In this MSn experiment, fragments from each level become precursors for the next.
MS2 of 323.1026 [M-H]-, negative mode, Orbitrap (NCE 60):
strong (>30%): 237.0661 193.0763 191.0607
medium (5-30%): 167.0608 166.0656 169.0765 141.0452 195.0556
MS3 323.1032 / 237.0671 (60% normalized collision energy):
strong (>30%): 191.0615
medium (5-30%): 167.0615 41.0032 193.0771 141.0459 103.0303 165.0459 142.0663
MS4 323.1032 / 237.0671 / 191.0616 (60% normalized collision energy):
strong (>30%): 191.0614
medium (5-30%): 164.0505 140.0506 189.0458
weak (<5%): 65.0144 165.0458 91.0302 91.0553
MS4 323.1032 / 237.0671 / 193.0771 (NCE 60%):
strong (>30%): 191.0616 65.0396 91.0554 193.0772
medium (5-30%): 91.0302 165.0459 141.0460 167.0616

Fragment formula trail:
C18H15N2O4-, minus C4H6O2 gives C14H9N2O2-, minus CH2O2 gives C13H7N2-
C18H15N2O4-, minus C4H6O2 gives C14H9N2O2-, minus CO2 gives C13H9N2-
{"formula": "C18H16N2O4", "smiles": "CC(C)(Oc1cc2c(cc1-c1cncc(C#N)c1)CCO2)C(=O)O"}
